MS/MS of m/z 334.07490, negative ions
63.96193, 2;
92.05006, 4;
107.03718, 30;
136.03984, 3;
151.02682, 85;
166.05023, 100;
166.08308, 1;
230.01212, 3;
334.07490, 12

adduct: [M-H]-
candidate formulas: C11H24Cl2NO4P (+0.5 ppm), C16H17NO5S (-1.7 ppm), C9H14FN7O4S (+2.9 ppm); 40 CHNOPSFCl formulas within 5 ppm
formula: C16H17NO5S
fragments: 166.05023 C8H8NO3-; 151.02682 C7H5NO3-; 107.03718 C6H5NO-
smiles: COc1ccc(C(=O)O)cc1NS(=O)(=O)CCc1ccccc1
instrument: Orbitrap ID-X
collision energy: NCE 20/30/60 merged
